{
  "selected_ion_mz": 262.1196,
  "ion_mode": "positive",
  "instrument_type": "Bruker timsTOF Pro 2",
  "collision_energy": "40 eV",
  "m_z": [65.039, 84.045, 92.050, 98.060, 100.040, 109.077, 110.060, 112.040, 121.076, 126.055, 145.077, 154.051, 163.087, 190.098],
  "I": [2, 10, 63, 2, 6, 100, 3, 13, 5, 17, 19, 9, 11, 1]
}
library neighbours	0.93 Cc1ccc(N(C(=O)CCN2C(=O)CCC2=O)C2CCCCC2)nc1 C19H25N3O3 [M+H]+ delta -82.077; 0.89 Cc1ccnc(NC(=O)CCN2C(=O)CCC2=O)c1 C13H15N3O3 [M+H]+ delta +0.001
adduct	[M+H]+
neutral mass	261.1113
candidate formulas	C11H20NO4P (-2.6 ppm), C13H15N3O3 (+3.8 ppm), C7H16N7O2P (+7.7 ppm), C8H15F4N3O2 (+8.7 ppm); 15 CHNOPSFCl formulas within 10 ppm
formula	C13H15N3O3
fragments	145.077 C9H9N2+, 109.077 C6H9N2+, 92.050 C6H6N+
rdbe	8
smiles	Cc1cccc(NC(=O)CCN2C(=O)CCC2=O)n1
